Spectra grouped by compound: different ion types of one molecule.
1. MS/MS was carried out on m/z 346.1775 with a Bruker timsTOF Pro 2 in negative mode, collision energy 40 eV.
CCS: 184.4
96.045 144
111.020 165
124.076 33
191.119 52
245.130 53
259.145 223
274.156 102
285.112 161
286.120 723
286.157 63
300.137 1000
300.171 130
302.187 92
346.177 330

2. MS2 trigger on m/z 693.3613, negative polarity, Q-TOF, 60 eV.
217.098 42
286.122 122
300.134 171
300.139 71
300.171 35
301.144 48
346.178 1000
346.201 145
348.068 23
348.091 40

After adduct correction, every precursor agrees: 347.1848 from 346.1775 as [M-H]-; 347.1843 from 693.3613 as [2M-H]-.
{"formula": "C18H25N3O4", "fragments": "from the [M-H]- precursor, 300.137 C16H18N3O3-, 286.120 C15H16N3O3-, 259.145 C15H19N2O2-, 111.020 C4H3N2O2-, 96.045 C5H6NO-", "smiles": "COc1ccccc1N1CCC(NC(=O)C2CCC(C(=O)O)N2)CC1"}
